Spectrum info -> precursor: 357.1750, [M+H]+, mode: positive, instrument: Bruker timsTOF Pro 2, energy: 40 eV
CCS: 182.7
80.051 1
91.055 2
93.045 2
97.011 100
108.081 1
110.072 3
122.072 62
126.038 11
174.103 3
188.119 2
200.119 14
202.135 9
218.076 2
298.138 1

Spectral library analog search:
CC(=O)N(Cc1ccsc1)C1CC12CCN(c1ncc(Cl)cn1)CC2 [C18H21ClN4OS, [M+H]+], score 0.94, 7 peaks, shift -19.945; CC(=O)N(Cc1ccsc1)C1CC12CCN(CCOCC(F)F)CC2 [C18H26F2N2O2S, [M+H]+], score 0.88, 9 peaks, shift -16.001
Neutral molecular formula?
C19H24N4OS
Main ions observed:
200.119 C12H14N3+, 122.072 C6H8N3+, 97.011 C5H5S+
Deduced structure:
CC(=O)N(Cc1ccsc1)C1CC12CCN(c1nccc(C)n1)CC2
